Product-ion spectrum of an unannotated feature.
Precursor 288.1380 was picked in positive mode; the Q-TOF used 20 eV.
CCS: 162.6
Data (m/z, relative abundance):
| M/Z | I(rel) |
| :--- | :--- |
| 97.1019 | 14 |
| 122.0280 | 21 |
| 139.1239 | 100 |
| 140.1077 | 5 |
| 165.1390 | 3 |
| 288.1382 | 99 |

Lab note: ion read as [M+H]+, so M = 288.1380 - 1.0073 = 287.1307 Da.
Candidates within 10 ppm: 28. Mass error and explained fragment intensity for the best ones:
C10H15F2N7O +0.4 ppm, 100%
C12H21N3O3S +1.3 ppm, 100%
C8H20F2N5O2P -5.4 ppm, 100%
C12H18FN3O4 +9.0 ppm, 100%
Fragment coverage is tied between C12H21N3O3S and C10H15F2N7O; the assignment is C12H21N3O3S (+1.3 ppm, RDBE 4).
With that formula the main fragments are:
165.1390 C10H17N2+, loss of C2H5NO3S
139.1239 C8H15N2+, loss of C4H7NO3S
122.0280 C3H8NO2S+, loss of C9H14N2O
97.1019 C7H13+, loss of C5H9N3O3S
Fragment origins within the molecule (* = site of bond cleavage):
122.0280 *C(C)NS(C)(=O)=O
97.1019 *C(C)(C)C1CCC1
The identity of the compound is CC(NS(C)(=O)=O)c1nc(C(C)(C)C2CCC2)no1, formula C12H21N3O3S.
